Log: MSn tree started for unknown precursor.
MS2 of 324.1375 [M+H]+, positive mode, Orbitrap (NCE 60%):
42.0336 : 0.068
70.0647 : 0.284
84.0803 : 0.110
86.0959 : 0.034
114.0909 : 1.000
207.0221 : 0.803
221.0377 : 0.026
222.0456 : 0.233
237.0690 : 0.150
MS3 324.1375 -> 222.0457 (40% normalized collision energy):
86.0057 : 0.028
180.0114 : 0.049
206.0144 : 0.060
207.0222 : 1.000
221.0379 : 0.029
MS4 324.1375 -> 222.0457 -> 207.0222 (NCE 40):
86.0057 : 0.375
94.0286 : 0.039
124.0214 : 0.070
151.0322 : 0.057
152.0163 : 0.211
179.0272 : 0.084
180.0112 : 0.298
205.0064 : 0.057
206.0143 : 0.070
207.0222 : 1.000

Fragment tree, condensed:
C15H22N3O3S+ -(C5H12NO)-> C10H10N2O2S+ -(CH3)-> C9H7N2O2S+
1. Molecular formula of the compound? C15H21N3O3S
2. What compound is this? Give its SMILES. COc1ccc(OC)c2sc(NCCN3CCOCC3)nc12
